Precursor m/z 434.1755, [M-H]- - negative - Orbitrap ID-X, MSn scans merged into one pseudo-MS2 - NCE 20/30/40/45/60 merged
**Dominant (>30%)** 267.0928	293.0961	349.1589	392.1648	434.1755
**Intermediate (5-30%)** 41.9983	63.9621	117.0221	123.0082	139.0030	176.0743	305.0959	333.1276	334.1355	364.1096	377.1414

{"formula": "C21H29N3O5S", "fragments": "392.1648 C19H26N3O4S-, 364.1096 C17H20N2O5S-, 349.1589 C18H25N2O3S-, 334.1355 C17H22N2O3S-, 293.0961 C14H17N2O3S-, 176.0743 C7H14NO2S-, 63.9621 O2S-, 41.9983 CNO-", "diagnostic_ions": "41.9983 = cyanate", "name": "N-{4-[3-(CYCLOHEPTYLSULFAMOYL)-4-METHOXYPHENYL]-3-ETHYL-1,2-OXAZOL-5-YL}ACETAMIDE", "smiles": "c1(CC)noc(NC(C)=O)c1-c1ccc(OC)c(S(=O)(=O)NC2CCCCCC2)c1"}
